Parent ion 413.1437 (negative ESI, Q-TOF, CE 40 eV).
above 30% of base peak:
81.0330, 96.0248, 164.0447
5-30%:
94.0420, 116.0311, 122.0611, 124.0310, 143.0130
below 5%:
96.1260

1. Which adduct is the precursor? [M+HCOO]-
2. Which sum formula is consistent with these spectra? C17H19F3N4O2
3. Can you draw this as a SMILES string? O=C(NCc1ccccc1OC1CCC1)Nc1ccn(CC(F)(F)F)n1
4. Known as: 1-[(2-cyclobutoxyphenyl)methyl]-3-[1-(2,2,2-trifluoroethyl)-1H-pyrazol-3-yl]urea
